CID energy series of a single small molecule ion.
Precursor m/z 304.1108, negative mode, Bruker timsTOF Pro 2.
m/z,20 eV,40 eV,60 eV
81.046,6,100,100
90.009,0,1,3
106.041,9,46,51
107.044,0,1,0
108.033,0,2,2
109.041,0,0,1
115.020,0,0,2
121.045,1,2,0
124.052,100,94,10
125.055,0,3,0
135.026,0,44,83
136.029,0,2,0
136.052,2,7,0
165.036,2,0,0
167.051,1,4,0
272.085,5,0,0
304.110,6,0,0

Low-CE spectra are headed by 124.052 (C5H6N3O-); high-CE spectra are headed by 81.046 (C4H5N2-).
{"adduct": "[M-H]-", "fragments": "135.026 C8H4FO-; 124.052 C5H6N3O-; 106.041 C5H4N3-; 81.046 C4H5N2-", "formula": "C15H16FN3O3", "smiles": "COC(=O)C(CNC(=O)c1cn[nH]c1C)c1ccc(F)cc1"}
